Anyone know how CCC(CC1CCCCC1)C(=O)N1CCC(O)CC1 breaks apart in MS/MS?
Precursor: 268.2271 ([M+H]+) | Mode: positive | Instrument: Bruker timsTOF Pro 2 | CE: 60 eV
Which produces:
m/z | 156.104 | 138.092 | 102.092 | 100.076 | 97.102 | 95.086 | 86.059 | 84.081 | 83.086 | 82.065 | 81.070 | 79.056 | 77.039 | 69.070 | 67.054
Relative intensity | 12 | 17 | 19 | 3 | 2 | 14 | 4 | 100 | 48 | 3 | 5 | 3 | 3 | 17 | 7
